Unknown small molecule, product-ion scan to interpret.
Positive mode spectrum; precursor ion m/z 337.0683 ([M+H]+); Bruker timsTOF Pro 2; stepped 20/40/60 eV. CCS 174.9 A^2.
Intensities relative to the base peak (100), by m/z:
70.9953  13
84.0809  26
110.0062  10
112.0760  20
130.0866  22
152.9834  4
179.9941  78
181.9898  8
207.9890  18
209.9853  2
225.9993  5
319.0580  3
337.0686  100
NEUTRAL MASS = 336.0602
PRECURSOR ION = C15H17N2O3S2+
FRAGMENTS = 319.0580 C15H15N2O2S2+; 207.9890 C9H6NOS2+; 179.9941 C8H6NS2+; 130.0866 C6H12NO2+; 112.0760 C6H10NO+; 110.0062 C5H4NS+; 84.0809 C5H10N+
NEUTRAL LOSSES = H2O (water) to 319.0580
DIAGNOSTIC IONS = 84.0809 = tetrahydropyridinium (piperidine type)
FORMULA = C15H16N2O3S2
RDBE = 9
GROUPS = carboxylic acid, amide, piperidine, thiophene, thiazole
SMILES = O=C(O)C1CCCN(C(=O)Cc2csc(-c3cccs3)n2)C1
